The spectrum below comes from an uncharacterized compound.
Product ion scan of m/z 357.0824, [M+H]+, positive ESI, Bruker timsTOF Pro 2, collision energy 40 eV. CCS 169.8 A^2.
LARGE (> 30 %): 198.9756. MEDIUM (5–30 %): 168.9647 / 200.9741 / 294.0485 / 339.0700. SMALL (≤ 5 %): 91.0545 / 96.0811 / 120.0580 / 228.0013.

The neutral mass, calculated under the [M+H]+ assumption, is 357.0824 - 1.0073 = 356.0751 Da.
Allowing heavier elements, C15H21BrN2O3 fits at +4.4 ppm (RDBE 6).
Subformula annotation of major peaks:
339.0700 C15H20BrN2O2+, loss of water (H2O)
294.0485 C14H17BrNO+, loss of CH5NO2
198.9756 C8H8BrO+, loss of C7H14N2O2
168.9647 C7H6Br+, loss of C8H16N2O3
The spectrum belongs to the C15H21BrN2O3 compound COc1ccc(Br)c(CN2CCCC(O)(CC(N)=O)C2)c1.
